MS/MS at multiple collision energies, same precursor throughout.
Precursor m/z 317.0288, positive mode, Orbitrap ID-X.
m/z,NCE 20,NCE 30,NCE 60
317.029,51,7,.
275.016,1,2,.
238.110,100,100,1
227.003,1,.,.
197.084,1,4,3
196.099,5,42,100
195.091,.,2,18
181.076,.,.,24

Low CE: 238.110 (C15H14N2O+) most intense. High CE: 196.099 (C13H12N2+) most intense.
Q: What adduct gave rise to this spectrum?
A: [M+H]+
Q: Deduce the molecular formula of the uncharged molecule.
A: C15H13BrN2O
Q: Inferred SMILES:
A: CC(=O)Nc1ccc2c(c1)c1cc(Br)ccc1n2C
